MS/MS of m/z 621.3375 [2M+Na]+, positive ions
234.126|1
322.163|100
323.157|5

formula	C16H21N5O
fragments	322.163 C16H21N5NaO+
groups	urea, benzene ring
smiles	O=C(NCCCn1cncn1)NC1CCCc2ccccc21
instrument	Bruker timsTOF Pro 2
collision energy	stepped 20/40/60 eV
ccs	242.4
